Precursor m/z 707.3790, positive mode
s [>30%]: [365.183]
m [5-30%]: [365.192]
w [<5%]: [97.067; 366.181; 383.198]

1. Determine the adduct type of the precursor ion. [2M+Na]+
2. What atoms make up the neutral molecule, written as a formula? C20H26N2O3
3. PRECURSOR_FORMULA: C40H52N4NaO6+
4. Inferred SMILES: Cc1cccc(C)c1OC1CCN(C(=O)c2c(CC)noc2C)CC1
5. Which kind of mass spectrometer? Bruker timsTOF Pro 2
6. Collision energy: stepped 20/40/60 eV
7. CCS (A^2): 288.5
